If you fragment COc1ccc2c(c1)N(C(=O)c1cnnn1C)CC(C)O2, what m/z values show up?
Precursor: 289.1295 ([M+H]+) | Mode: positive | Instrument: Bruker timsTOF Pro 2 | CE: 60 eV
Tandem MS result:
190.0618[0.37]
164.0348[0.43] C8H6NO3+
163.0633[1.00] C7H7N4O+
150.0555[0.67] C8H8NO2+
148.0399[0.44] C8H6NO2+
136.0397[0.82] C7H6NO2+
135.0683[0.34] C6H7N4+
135.0316[0.52] C5H3N4O+
CCS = 165.1
